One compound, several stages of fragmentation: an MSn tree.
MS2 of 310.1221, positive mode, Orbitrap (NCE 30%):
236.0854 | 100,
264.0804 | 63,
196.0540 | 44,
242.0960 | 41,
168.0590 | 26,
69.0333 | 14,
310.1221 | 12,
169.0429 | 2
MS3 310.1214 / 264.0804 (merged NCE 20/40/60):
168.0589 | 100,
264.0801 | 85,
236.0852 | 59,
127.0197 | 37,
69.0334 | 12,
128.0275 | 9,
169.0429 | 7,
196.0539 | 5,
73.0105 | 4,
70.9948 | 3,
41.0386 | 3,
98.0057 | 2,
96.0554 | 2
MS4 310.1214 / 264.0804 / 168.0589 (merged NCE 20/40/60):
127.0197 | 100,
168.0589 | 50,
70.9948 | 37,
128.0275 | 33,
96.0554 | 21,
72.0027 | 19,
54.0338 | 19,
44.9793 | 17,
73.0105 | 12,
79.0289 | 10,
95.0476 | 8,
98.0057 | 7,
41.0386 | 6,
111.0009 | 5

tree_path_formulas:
C14H20N3O3S+, minus C2H6O gives C12H14N3O2S+, minus C5H4O2 gives C7H10N3S+
Which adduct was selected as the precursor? [M+H]+
Identify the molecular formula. C14H19N3O3S
Structure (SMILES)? n1nc(NC(=O)C2CC2)ccc1SC(CC)C(=O)OCC
